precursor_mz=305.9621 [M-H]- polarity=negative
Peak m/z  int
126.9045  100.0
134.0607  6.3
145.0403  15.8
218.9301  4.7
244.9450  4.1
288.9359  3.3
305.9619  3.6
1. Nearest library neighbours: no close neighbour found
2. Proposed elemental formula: C9H10INO3
3. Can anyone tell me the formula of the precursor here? C9H9INO3-
4. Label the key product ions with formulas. 288.9359 C9H6IO3-, 244.9450 C8H6IO-, 218.9301 C6H4IO-, 134.0607 C8H8NO-, 126.9045 I-
5. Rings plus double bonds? 5
6. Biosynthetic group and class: Amino acids and Peptides > Small peptides
7. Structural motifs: carboxylic acid, phenol, primary amine, benzene ring
8. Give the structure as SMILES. NC(Cc1ccc(O)c(I)c1)C(=O)O
9. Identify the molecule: 3-Iodo-L-tyrosine
10. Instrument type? Orbitrap ID-X
11. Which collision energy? NCE 30
